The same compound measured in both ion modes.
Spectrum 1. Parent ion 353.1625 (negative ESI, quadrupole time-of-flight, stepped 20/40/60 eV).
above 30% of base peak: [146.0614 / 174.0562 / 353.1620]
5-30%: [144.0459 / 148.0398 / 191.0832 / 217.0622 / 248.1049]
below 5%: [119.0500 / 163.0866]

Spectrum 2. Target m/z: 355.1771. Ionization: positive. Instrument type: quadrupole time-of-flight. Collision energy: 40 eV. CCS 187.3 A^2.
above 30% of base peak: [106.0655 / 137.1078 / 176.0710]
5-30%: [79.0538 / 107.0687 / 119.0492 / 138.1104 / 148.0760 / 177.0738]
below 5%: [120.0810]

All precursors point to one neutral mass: 354.1698 from 353.1625 as [M-H]-; 354.1698 from 355.1771 as [M+H]+.
Q: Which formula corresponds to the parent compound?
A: C19H22N4O3
Q: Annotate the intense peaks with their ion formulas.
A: from the [M+H]+ precursor, 176.0710 C10H10NO2+; 148.0760 C9H10NO+; 137.1078 C8H13N2+; 119.0492 C8H7O+; 106.0655 C7H8N+
Q: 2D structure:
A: Cc1ccc(CN(C)C(=O)NC(C)c2ccc3c(c2)NC(=O)CO3)nc1
